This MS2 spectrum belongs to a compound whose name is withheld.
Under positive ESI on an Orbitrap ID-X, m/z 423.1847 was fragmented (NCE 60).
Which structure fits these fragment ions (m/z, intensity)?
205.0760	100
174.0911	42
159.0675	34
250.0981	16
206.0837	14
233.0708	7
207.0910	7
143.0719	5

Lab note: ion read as [M+H]+, so M = 423.1847 - 1.0073 = 422.1774 Da.
Candidate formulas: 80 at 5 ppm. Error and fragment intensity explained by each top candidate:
C13H24F2N10O2S +0.4 ppm, 100%
C23H26N4O2S -0.5 ppm, 98%
C23H23F5N2 -1.7 ppm, 57%
C11H26F3N8O4P +1.8 ppm, 91%
C18H32ClF4O2P +2.3 ppm, 57%
Equal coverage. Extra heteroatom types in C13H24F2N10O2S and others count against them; C23H26N4O2S stands (-0.5 ppm, RDBE 13).
Peak-by-peak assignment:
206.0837 C14H10N2+, loss of C9H17N2O2S
205.0760 C14H9N2+, loss of C9H18N2O2S
These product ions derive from Cc1ccccc1-c1ccc(N2CCN(S(=O)(=O)CCc3ccccc3)CC2)nn1, molecular formula C23H26N4O2S.
